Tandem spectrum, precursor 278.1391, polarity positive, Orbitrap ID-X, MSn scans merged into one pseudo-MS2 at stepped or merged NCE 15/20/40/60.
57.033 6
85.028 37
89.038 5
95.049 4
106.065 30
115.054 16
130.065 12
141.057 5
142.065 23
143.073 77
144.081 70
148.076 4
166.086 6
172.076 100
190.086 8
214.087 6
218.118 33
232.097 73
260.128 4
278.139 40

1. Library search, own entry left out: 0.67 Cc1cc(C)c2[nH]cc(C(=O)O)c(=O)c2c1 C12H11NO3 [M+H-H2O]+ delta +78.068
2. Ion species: [M+H]+
3. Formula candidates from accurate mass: C8H19N7O2S (-1.0 ppm), C15H19NO4 (+1.5 ppm), C12H20FNO5 (-2.6 ppm), C16H15N5 (-3.3 ppm), C10H20ClN5O2 (+4.6 ppm); 7 CHNOPSFCl formulas within 5 ppm
4. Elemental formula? C15H19NO4
5. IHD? 7
6. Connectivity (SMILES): C(=O)(O)CCc1ccc(NC(=O)C2CC2OCC)cc1
